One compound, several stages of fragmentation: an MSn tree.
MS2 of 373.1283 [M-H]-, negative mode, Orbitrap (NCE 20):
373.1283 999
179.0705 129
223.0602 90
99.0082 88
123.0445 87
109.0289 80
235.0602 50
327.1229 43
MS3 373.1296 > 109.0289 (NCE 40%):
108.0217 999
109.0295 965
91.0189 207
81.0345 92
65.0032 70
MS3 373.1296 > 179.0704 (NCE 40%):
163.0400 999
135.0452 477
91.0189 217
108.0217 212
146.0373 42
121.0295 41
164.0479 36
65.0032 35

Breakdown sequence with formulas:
C20H21O7- -(C14H16O5)-> C6H5O2-
C20H21O7- -(C10H10O4)-> C10H11O3-
Q: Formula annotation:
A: C20H22O7
Q: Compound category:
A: Lignans, neolignans and related compounds > Furanoid lignans > Tetrahydrofuran lignans
Q: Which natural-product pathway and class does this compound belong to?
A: Shikimates and Phenylpropanoids / Lignans
Q: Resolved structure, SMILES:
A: COc1cc(CC2COC(=O)C2(O)Cc2ccc(O)c(OC)c2)ccc1O
Q: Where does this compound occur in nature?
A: Wikstroemia indica, Trachelospermum axillare, Bupleurum salicifolium, Trachelospermum asiaticum, among others
